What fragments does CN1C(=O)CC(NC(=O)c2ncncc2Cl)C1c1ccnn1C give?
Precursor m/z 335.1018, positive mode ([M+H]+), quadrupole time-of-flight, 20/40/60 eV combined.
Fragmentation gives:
112.991:30 115.006:18 119.061:18 162.067:100 164.082:19 178.098:37 190.062:33 253.049:45 276.065:27 304.060:82 335.102:67
